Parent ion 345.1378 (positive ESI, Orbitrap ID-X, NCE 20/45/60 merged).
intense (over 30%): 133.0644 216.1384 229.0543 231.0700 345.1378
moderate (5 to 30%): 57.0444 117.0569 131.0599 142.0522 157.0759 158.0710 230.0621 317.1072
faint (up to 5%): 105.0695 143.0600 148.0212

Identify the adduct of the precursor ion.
[M+H]+
MolecularFormula:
C17H20N4O2S
Peak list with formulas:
317.1072 C15H17N4O2S+; 231.0700 C11H11N4S+; 229.0543 C11H9N4S+; 117.0569 C8H7N+
DBE:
10
Write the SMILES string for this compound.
CCOC(=O)C(CC)Sc1nnc(-c2c[nH]c3ccccc23)n1C
